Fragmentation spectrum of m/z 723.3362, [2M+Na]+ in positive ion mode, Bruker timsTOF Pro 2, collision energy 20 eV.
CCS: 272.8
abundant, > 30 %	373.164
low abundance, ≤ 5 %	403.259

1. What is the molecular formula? C20H22N4O2
2. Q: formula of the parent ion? C40H44N8NaO4+
3. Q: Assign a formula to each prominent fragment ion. 373.164 C20H22N4NaO2+
4. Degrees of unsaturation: 12
